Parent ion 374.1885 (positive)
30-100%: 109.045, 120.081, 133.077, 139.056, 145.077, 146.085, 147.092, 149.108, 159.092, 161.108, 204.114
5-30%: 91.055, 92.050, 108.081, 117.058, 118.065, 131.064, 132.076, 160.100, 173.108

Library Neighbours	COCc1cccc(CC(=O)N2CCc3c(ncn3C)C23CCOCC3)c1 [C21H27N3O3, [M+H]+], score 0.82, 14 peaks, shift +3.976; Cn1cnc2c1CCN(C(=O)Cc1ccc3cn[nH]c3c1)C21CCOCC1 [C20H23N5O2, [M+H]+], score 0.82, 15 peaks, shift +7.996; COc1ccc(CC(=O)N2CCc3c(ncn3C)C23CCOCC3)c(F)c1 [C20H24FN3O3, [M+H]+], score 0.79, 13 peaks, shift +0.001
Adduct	[M+H]+
Neutral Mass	373.1802
Candidate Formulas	C20H24FN3O3 (+2.8 ppm), C13H29F2N5OS2 (+8.2 ppm), C12H23F4N7O2 (-9.9 ppm); 69 CHNOPSFCl formulas within 10 ppm
Formula	C20H24FN3O3
Fragments	160.100 C10H12N2+, 149.108 C9H13N2+, 139.056 C8H8FO+, 120.081 C8H10N+, 117.058 C8H7N+, 109.045 C7H6F+, 92.050 C6H6N+, 91.055 C7H7+
Smiles	COc1ccc(F)cc1CC(=O)N1CCc2c(ncn2C)C12CCOCC2
Instrument	Bruker timsTOF Pro 2
Collision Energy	60 eV
Ccs	186.1
